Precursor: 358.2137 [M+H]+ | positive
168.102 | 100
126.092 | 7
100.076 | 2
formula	C20H27N3O3
fragments	168.102 C9H14NO2+, 126.092 C7H12NO+
rdbe	9
name	3-(2-oxopiperidin-1-yl)-N-[3-(2-oxopiperidin-1-yl)phenyl]butanamide
smiles	CC(CC(=O)Nc1cccc(N2CCCCC2=O)c1)N1CCCCC1=O
instrument	Bruker timsTOF Pro 2
collision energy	20 eV
